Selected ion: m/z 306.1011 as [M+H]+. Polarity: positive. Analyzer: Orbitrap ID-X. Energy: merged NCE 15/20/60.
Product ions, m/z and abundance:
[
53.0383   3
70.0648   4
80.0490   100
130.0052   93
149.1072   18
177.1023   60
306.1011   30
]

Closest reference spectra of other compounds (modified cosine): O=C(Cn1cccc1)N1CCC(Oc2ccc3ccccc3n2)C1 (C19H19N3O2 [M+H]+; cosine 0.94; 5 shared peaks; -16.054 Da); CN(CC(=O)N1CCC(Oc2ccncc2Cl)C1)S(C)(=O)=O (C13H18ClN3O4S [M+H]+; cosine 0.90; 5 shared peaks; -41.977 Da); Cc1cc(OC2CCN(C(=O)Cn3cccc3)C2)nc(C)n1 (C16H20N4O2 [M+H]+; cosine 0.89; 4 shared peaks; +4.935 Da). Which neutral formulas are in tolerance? C10H13F2N5O4 (+0.9 ppm), C15H16ClN3O2 (+2.4 ppm), C7H20ClN5O4S (+4.5 ppm); 23 CHNOPSFCl formulas within 5 ppm. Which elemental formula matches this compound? C15H16ClN3O2. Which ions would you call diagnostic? 70.0648 = pyrrolinium (proline/pyrrolidine immonium). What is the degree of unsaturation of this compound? 9. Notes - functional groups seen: amide; pyridine; pyrrolidine; aryl chloride. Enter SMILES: O=C(Cn1cccc1)N1CCC(Oc2ccncc2Cl)C1.
